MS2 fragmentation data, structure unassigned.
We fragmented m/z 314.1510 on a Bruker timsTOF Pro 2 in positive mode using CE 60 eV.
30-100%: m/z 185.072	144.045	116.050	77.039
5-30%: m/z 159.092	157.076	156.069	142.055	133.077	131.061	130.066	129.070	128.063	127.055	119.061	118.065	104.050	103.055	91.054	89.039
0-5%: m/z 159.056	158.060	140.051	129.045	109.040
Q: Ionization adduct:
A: [M+H]+
Q: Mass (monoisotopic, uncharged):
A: 313.1426
Q: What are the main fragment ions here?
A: 185.072 C11H9N2O+; 159.092 C10H11N2+; 157.076 C10H9N2+; 156.069 C10H8N2+; 142.055 C9H6N2+; 140.051 C10H6N+; 104.050 C7H6N+; 77.039 C6H5+
Q: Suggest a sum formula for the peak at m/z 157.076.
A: C10H9N2+
Q: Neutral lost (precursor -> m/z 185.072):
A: C6H11NO2
Q: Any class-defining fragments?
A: 77.039 = phenyl
Q: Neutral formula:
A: C17H19N3O3
Q: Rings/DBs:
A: 10
Q: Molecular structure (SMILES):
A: Cc1nn(-c2ccccc2)cc1C(=O)NC1CCC(C(=O)O)C1
Q: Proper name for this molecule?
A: 3-(3-methyl-1-phenyl-1H-pyrazole-4-amido)cyclopentane-1-carboxylic acid
